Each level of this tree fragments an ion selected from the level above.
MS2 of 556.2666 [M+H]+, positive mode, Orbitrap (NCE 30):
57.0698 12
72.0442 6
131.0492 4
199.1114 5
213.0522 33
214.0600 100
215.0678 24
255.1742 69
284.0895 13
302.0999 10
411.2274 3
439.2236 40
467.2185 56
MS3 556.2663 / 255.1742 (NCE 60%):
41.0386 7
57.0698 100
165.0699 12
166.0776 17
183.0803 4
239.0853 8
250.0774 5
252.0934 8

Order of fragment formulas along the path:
C32H37F3NO4+, minus C14H14F3NO3 gives C18H23O+
1. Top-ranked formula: C32H36F3NO4
2. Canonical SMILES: Cc1cc(OC(CCC(F)(F)F)c2ccc(C(=O)NCCC(=O)O)cc2)cc(C)c1-c1ccc(C(C)(C)C)cc1
3. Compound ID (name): Adomeglivant
